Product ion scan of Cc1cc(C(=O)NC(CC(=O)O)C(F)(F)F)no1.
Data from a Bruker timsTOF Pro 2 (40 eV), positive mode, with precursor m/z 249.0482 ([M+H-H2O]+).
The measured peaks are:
S > 30 % at m/z 110.024.
M 5–30 % at m/z 127.051, 123.004, 115.051, 95.011.
